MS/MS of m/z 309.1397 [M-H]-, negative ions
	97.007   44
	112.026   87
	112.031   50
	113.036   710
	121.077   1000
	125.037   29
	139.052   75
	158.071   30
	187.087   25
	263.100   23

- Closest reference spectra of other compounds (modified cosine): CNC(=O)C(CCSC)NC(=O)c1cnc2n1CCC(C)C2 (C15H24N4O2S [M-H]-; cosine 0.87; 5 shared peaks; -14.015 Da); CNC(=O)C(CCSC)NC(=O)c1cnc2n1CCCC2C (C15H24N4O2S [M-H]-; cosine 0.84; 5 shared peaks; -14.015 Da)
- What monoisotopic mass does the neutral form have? 310.1463
- MolecularFormula: C14H22N4O2S
- Compute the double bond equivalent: 6
- What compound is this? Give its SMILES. CNC(=O)C(CCSC)NC(=O)c1cnc2n1CCCC2
- Instrument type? Bruker timsTOF Pro 2
- Which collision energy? 40 eV
- CCS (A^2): 179.9
